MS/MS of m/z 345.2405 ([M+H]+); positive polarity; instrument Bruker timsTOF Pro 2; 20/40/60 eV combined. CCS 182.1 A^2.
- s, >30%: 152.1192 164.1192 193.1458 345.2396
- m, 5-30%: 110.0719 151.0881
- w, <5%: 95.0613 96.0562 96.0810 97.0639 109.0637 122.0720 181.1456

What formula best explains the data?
C18H28N6O
What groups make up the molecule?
secondary amine; pyrazole
Propose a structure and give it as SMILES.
Cn1nccc1C1OCCC1CNCCc1nnc2n1CCCCC2
